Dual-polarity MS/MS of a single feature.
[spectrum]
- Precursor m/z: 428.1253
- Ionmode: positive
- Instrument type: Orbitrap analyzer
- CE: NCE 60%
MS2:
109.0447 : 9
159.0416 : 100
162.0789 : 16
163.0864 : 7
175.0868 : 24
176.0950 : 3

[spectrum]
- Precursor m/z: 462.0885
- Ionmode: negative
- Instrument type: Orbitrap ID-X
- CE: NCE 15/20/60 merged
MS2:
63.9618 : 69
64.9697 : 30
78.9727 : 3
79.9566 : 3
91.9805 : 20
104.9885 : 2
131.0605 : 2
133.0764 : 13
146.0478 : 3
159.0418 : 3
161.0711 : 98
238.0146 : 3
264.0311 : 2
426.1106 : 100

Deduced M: 427.1180 from 428.1253 as [M+H]+; 427.1191 from 462.0885 as [M+Cl]-.
Q: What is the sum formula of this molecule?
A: C19H20F3N3O3S
Q: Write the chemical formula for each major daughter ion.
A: from the [M+Cl]- precursor, 426.1106 C19H19F3N3O3S-; 161.0711 C9H9N2O-; 91.9805 CH2NO2S-; 64.9697 HO2S-; 63.9618 O2S-
Q: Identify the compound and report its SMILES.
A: Cc1nn(CCNS(=O)(=O)Cc2ccc(C(F)(F)F)cc2)c(C)c1-c1ccco1
